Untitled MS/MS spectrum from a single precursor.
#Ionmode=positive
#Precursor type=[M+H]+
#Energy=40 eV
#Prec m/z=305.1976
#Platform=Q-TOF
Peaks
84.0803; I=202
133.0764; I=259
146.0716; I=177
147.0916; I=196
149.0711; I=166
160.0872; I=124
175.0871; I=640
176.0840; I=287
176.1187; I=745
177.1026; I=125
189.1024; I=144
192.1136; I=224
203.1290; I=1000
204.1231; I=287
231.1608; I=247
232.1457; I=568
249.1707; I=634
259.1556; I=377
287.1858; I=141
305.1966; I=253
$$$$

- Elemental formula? C16H24N4O2
- Give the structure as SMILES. CCNC(=O)c1cc(N2CCCN(C(=O)CC)CC2)ccn1
- What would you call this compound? N-ethyl-4-(4-propanoyl-1,4-diazepan-1-yl)pyridine-2-carboxamide
